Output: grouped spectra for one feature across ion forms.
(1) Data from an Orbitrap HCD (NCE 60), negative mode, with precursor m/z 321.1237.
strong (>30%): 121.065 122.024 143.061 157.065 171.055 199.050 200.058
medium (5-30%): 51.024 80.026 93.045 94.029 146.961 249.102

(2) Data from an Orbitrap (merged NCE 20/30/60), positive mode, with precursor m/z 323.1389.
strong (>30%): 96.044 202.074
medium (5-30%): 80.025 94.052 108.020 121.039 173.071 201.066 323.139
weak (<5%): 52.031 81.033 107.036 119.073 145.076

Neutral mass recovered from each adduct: 322.1310 from 321.1237 as [M-H]-; 322.1316 from 323.1389 as [M+H]+.
Proposed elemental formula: C19H18N2O3. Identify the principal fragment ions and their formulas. from the [M+H]+ precursor, 202.074 C11H10N2O2+, 201.066 C11H9N2O2+, 121.039 C6H5N2O+, 108.020 C6H4O2+, 96.044 C5H6NO+. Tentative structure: Cc1ccc(C)c(OCc2ccc(C(=O)Nc3ccncc3)o2)c1. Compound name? 5-[(2,5-dimethylphenoxy)methyl]-N-(4-pyridinyl)-2-furamide.
